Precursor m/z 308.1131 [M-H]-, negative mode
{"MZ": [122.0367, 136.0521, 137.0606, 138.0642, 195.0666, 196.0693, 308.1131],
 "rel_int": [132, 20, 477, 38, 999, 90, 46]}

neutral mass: 309.1212
candidate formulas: C15H19NO6 (-2.8 ppm), C11H16ClN9 (-4.3 ppm), C11H21ClFN5S (+4.4 ppm), C9H17F2N7OS (+6.6 ppm), C14H19F4NS (+9.5 ppm); 31 CHNOPSFCl formulas within 10 ppm
formula: C15H19NO6
smiles: COc1cc(C)ccc1OCC(=O)N1CCOCC1C(=O)O
instrument: Bruker timsTOF Pro 2
collision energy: 20 eV
ccs: 187.1
